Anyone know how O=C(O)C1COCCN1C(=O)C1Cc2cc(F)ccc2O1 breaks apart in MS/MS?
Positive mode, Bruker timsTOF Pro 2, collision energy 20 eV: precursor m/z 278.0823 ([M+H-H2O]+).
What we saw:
strong (>30%): 137.041 [C8H6FO+] 86.061 [C4H8NO+] 250.088 [C13H13FNO3+]
medium (5-30%): 222.094 [C12H13FNO2+] 278.079
weak (<5%): 77.060 [C3H9O2+]
